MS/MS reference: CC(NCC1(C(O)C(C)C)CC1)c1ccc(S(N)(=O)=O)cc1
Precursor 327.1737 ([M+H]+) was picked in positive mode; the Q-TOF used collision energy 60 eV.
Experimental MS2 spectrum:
pk 77.0393 55 = C6H5+
pk 78.0468 15 = C6H6+
pk 79.0552 15 = C6H7+
pk 79.9810 22 = H2NO2S+
pk 81.0708 4 = C6H9+
pk 91.0550 25 = C7H7+
pk 93.0582 7 = C6H7N+
pk 93.0704 17 = C7H9+
pk 94.0661 8 = C6H8N+
pk 103.0551 94 = C8H7+
pk 104.0622 68 = C8H8+
pk 105.0698 13 = C8H9+
pk 106.0658 2 = C7H8N+
pk 107.0860 3 = C8H11+
pk 118.0659 7 = C8H8N+
pk 119.0733 7 = C8H9N+
pk 120.0814 100 = C8H10N+
pk 121.0656 33
pk 141.0693 3
